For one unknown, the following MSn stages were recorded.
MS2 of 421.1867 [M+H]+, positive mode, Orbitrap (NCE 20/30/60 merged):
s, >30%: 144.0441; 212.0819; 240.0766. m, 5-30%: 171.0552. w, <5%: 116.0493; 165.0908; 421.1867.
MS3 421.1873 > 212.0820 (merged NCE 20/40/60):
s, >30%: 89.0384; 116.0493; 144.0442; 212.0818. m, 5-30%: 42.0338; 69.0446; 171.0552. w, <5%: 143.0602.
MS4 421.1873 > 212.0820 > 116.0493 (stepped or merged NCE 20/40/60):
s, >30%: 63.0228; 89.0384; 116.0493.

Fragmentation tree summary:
C23H25N4O4+ -(C11H15NO3)-> C12H10N3O+ -(C4H4N2O)-> C8H6N+
Q: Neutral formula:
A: C23H24N4O4
Q: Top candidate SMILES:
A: COc1ccc(CCNC(=O)Cn2c(-c3nnc(C)o3)cc3ccccc32)cc1OC
